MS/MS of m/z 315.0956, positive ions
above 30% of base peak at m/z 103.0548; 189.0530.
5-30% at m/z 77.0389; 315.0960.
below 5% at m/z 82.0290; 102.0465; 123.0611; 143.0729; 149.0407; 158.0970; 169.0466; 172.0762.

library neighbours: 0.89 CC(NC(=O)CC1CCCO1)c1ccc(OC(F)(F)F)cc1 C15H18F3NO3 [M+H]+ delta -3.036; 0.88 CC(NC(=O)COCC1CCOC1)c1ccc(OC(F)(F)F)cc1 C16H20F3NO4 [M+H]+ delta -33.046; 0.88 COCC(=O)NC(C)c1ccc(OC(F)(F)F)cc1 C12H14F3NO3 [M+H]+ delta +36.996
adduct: [M+H]+
candidate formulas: C14H13F3N2O3 (+1.6 ppm), C11H23ClN2O2S2 (-2.0 ppm), C11H14F4N2O4 (-2.1 ppm), C11H17ClF6O (+3.5 ppm); 64 CHNOPSFCl formulas within 10 ppm
formula: C14H13F3N2O3
fragments: 189.0530 C9H8F3O+, 103.0548 C8H7+, 77.0389 C6H5+
diagnostic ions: 77.0389 = phenyl
smiles: Cc1cc(C(=O)NCCc2ccc(OC(F)(F)F)cc2)on1
instrument: Bruker timsTOF Pro 2
collision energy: 20/40/60 eV combined
ccs: 166.5
